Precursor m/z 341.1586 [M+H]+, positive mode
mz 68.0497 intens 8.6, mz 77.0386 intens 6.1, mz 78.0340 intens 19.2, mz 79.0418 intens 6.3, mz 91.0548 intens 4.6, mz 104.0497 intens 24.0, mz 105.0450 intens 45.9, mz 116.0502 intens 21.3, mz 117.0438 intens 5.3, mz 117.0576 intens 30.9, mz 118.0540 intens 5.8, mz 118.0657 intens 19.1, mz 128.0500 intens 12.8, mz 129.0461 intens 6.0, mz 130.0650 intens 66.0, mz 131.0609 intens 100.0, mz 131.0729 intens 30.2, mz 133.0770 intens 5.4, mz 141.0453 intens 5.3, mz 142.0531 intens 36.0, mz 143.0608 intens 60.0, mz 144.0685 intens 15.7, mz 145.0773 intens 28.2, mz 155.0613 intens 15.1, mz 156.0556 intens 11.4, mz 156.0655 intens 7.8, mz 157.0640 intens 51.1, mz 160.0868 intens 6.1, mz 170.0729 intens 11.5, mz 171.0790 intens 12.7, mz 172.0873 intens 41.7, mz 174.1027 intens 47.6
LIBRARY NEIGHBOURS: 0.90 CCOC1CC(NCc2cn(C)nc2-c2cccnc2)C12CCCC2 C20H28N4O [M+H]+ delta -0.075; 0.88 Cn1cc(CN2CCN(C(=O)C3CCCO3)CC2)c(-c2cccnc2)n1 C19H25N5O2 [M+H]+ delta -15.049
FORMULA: C16H19F3N4O
FRAGMENTS: 174.1027 C10H12N3+, 143.0608 C9H7N2+, 131.0609 C8H7N2+
SMILES: Cn1cc(CN2CCC(O)(C(F)(F)F)CC2)c(-c2cccnc2)n1
INSTRUMENT: Bruker timsTOF Pro 2
COLLISION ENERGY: 60 eV
CCS: 177.3
